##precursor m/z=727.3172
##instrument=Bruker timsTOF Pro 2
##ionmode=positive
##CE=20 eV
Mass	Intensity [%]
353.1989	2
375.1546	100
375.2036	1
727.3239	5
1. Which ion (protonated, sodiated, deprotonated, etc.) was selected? [2M+Na]+
2. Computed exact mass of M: 352.1648
3. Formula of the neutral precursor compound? C18H20N6O2
4. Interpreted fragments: 375.1546 C18H20N6NaO2+
